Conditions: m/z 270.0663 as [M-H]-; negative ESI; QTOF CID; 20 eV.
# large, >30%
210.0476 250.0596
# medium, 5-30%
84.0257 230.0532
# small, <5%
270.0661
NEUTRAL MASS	271.0733
FORMULA	C12H9F4N3
NEUTRAL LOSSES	FH (hydrogen fluoride) to 250.0596
SMILES	Fc1ccc2ncnc(NC3CC3C(F)(F)F)c2c1
